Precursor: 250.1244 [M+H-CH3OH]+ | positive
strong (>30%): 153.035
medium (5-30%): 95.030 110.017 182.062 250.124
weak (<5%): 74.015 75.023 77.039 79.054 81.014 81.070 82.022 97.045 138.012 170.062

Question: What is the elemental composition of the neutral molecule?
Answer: C15H20FNO3
Question: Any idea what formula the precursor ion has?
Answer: C14H17FNO2+
Question: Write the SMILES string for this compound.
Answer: COCC1(CCNC(=O)c2cc(F)ccc2OC)CC1
Question: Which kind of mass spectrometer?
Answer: Bruker timsTOF Pro 2
Question: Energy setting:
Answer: stepped 20/40/60 eV
Question: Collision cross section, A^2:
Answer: 154.5
